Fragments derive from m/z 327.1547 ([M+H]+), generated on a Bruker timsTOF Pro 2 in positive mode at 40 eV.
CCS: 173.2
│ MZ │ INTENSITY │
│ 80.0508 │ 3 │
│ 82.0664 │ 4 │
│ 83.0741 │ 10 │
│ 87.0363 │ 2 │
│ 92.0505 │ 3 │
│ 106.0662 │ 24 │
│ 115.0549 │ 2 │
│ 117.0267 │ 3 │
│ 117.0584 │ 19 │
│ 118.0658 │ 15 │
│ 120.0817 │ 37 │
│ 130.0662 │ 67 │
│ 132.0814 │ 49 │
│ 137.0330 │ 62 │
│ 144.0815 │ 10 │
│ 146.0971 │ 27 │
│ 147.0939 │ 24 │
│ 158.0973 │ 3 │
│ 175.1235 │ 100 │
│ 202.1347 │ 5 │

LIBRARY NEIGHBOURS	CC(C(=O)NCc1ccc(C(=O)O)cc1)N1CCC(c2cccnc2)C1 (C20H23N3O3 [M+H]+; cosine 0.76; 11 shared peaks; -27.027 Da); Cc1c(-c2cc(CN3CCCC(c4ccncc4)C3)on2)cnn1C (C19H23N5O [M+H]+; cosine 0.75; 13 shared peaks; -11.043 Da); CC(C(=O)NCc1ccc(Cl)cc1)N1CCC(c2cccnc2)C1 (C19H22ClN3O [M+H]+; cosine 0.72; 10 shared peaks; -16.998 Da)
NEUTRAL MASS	326.1467
CANDIDATE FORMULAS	C18H27ClOS (+0.9 ppm), C14H17F3N6 (+2.3 ppm), C8H19F5N6O2 (-4.7 ppm); 44 CHNOPSFCl formulas within 10 ppm
FORMULA	C14H17F3N6
FRAGMENTS	175.1235 C11H15N2+; 132.0814 C9H10N+; 130.0662 C9H8N+
SMILES	C(n1nnnc1CN1CCCC(c2ccncc2)C1)C(F)(F)F
